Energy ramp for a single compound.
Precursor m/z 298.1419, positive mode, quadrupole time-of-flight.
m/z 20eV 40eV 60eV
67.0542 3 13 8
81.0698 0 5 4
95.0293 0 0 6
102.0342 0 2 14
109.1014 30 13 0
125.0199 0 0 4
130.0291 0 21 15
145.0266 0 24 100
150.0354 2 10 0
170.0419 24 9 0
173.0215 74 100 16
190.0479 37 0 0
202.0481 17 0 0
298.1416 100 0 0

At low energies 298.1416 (C16H19F3NO+) dominates the spectrum; 145.0266 (C7H4F3+) does so at high energies.
Question: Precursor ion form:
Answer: [M+H-H2O]+
Question: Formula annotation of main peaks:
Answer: 202.0481 C9H7F3NO+; 190.0479 C8H7F3NO+; 173.0215 C8H4F3O+; 170.0419 C8H6F2NO+; 145.0266 C7H4F3+; 130.0291 C8H4NO+; 109.1014 C8H13+; 102.0342 C7H4N+
Question: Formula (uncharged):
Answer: C16H20F3NO2
Question: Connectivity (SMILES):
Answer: O=C(NCC1(O)CCCCCC1)c1ccccc1C(F)(F)F
